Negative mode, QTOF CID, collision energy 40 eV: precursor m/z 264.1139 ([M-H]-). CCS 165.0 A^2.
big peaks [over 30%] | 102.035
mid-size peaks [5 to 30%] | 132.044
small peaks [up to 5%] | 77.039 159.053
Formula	C16H15N3O
Rdbe	11
Smiles	CNC(=O)c1ccccc1NCc1ccccc1C#N
